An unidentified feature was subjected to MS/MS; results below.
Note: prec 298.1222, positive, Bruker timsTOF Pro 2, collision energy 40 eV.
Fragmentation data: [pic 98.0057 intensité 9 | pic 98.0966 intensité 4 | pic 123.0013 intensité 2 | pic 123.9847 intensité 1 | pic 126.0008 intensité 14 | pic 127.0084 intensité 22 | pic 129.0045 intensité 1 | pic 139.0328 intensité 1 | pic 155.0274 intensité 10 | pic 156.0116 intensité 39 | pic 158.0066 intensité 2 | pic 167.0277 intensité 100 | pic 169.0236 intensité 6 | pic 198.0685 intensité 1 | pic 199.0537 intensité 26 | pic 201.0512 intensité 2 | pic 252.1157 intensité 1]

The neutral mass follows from [M+H]+ as 298.1222 - 1.0073 = 297.1149 Da.
There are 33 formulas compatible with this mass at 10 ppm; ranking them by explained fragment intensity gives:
C13H19N3O3S +0.7 ppm, 95%
C9H15N9OS +9.7 ppm, 80%
C12H21ClFNO4 +2.1 ppm, 60%
C11H21FNO5P +2.6 ppm, 60%
C8H20ClN7OS +3.6 ppm, 41%
C9H15N9OS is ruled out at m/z 252.1157, a fragment that C13H19N3O3S explains as C12H18N3OS+.
Consensus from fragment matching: C13H19N3O3S (+0.7 ppm error, RDBE 6).
Working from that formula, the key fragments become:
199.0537 C8H11N2O2S+, loss of C5H9NO
167.0277 C7H7N2OS+, loss of C6H13NO2
156.0116 C6H6NO2S+, loss of C7H14N2O
155.0274 C6H7N2OS+, loss of C7H13NO2
127.0084 C5H5NOS+, loss of C8H15N2O2
126.0008 C5H4NOS+, loss of C8H16N2O2
98.0057 C4H4NS+, loss of C9H16N2O3
Substructure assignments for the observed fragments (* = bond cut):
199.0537 *CCN(*)C(=O)c1csc(COC)n1
156.0116 *C(=O)c1csc(COC)n1
127.0084 *c1csc(COC)n1
126.0008 *c1csc(COC)n1
Record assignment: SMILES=COCc1nc(C(=O)N2CCNC(=O)C2C(C)C)cs1; formula=C13H19N3O3S
